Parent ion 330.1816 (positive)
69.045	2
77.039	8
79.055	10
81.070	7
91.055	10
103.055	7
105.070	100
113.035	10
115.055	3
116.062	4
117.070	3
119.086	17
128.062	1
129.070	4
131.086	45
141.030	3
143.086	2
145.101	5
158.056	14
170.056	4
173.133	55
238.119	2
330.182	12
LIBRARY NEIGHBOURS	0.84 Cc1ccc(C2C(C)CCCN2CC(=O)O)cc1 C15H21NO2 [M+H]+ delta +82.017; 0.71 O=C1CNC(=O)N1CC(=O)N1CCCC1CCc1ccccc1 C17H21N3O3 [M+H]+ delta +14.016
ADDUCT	[M+H]+
FORMULA	C18H23N3O3
FRAGMENTS	173.133 C13H17+; 158.056 C5H8N3O3+; 131.086 C10H11+; 119.086 C9H11+; 105.070 C8H9+
SMILES	Cc1ccc(C2C(C)CCCN2C(=O)Cn2nc(C)oc2=O)cc1
INSTRUMENT	Bruker timsTOF Pro 2
COLLISION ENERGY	stepped 20/40/60 eV
CCS	179.1
